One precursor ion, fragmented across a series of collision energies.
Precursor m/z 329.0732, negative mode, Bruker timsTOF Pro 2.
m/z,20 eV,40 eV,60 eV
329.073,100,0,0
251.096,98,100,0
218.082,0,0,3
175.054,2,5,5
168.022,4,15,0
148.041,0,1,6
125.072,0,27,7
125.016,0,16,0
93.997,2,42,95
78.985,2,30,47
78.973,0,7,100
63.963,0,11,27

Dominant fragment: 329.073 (C14H18ClN2O3S-) at low energy, 78.973 (HNO2S-) at high energy.
- How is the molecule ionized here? [M-H]-
- Note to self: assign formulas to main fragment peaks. 251.096 C13H16ClN2O-; 168.022 C8H7ClNO-; 125.072 C6H9N2O-; 125.016 C7H6Cl-; 93.997 CH4NO2S-; 78.985 CH3O2S-; 78.973 HNO2S-; 63.963 O2S-
- Composition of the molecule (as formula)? C14H19ClN2O3S
- Tentative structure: Cc1ccc(C(=O)NCC2CCN(S(C)(=O)=O)C2)cc1Cl
- Record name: 3-chloro-N-[(1-methanesulfonylpyrrolidin-3-yl)methyl]-4-methylbenzamide
